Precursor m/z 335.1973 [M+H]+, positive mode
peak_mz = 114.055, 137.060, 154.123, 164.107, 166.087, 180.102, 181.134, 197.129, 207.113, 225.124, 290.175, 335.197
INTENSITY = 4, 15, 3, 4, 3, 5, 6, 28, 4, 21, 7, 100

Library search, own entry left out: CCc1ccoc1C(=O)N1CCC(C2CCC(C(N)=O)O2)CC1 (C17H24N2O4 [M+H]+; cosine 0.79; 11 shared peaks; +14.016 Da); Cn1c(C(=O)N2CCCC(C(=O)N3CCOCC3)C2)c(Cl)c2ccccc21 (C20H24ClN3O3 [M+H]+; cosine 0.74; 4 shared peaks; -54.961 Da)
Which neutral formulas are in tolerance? C18H32ClFS (+0.9 ppm), C18H26N2O4 (+2.3 ppm), C12H27N6O3P (+5.4 ppm), C9H25F3N8S (+7.6 ppm); 28 CHNOPSFCl formulas within 10 ppm
Which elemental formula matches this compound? C18H26N2O4
Which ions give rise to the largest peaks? 225.124 C11H17N2O3+; 197.129 C10H17N2O2+; 137.060 C8H9O2+
Proposed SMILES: CC(C)c1ccoc1C(=O)N1CCC(C2CCC(C(N)=O)O2)CC1
MS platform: Bruker timsTOF Pro 2
CE: 20 eV
CCS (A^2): 173.9
